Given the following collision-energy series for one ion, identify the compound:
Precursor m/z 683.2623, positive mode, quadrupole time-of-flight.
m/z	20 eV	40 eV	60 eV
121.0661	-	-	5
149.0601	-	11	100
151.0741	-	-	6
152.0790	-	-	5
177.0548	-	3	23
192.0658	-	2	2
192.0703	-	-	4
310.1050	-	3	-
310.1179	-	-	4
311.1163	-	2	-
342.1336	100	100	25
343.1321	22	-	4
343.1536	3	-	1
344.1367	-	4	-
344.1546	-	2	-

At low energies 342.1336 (C19H20NO5+) dominates the spectrum; 149.0601 (C9H9O2+) does so at high energies.
Q: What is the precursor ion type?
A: [2M+H]+
Q: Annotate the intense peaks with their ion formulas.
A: 342.1336 C19H20NO5+, 177.0548 C10H9O3+, 149.0601 C9H9O2+
Q: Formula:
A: C19H19NO5
Q: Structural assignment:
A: COC(=O)c1ccc(CNC(=O)c2ccc3c(c2)OCCCO3)cc1
